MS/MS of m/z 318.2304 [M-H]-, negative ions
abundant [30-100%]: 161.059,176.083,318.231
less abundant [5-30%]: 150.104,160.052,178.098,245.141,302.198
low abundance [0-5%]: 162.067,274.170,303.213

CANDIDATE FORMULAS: C17H29N5O (+1.5 ppm), C14H30FN5O2 (-2.1 ppm), C17H37NS2 (+2.9 ppm), C17H34FNOS (+9.9 ppm); 8 CHNOPSFCl formulas within 10 ppm
FORMULA: C17H29N5O
FRAGMENTS: 176.083 C9H10N3O-, 161.059 C8H7N3O-, 150.104 C8H12N3-
RDBE: 6
SMILES: CCN(CC)C1CCN(C(=O)Nc2cnc(C(C)(C)C)nc2)C1
INSTRUMENT: Bruker timsTOF Pro 2
COLLISION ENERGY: 40 eV
CCS: 193.8
